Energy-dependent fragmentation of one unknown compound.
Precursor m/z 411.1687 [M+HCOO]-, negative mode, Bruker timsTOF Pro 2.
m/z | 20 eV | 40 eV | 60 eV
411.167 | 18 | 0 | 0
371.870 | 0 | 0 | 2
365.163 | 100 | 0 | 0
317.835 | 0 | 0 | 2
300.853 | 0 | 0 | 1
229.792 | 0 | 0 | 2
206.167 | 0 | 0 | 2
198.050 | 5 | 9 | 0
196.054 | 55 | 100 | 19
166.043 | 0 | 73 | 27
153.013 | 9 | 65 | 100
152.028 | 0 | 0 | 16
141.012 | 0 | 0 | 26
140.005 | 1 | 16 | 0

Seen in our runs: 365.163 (C19H26ClN2O3-) tops the low-energy scan, 153.013 (C8H6ClO-) tops the high-energy scan.
- Which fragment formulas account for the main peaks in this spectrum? 365.163 C19H26ClN2O3-, 196.054 C10H11ClNO-, 166.043 C9H9ClN-, 153.013 C8H6ClO-, 152.028 C8H7ClN-, 141.012 C7H6ClO-, 140.005 C7H5ClO-
- Write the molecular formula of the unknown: C19H27ClN2O3
- Can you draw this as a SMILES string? CC1(C)CC(CNC(=O)N2CCOC(c3cccc(Cl)c3)C2)CCO1
- Name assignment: 2-(3-chlorophenyl)-N-[(2,2-dimethyloxan-4-yl)methyl]morpholine-4-carboxamide
